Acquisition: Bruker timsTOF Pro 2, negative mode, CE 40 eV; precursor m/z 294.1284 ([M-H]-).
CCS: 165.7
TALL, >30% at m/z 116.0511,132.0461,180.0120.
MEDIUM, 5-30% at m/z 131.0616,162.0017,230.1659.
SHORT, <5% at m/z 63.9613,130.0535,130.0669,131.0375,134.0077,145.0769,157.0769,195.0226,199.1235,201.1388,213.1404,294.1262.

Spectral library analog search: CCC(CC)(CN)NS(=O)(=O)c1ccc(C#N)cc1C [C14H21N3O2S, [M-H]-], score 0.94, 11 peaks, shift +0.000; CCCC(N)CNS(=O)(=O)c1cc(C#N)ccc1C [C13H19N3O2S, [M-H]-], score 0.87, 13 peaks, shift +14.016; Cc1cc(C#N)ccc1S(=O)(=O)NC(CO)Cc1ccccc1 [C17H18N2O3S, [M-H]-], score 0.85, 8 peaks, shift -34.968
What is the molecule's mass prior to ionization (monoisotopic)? 295.1354
Candidate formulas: C14H21N3O2S (+0.8 ppm), C22H17N (-1.4 ppm), C19H18FNO (-5.3 ppm), C16H19F2NO2 (-9.2 ppm); 24 CHNOPSFCl formulas within 10 ppm
What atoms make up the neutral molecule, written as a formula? C14H21N3O2S
Functional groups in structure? primary amine, nitrile, sulfonamide, benzene ring
Structure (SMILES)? N#Cc1ccc(S(=O)(=O)NC(CN)CCCC)c(C)c1
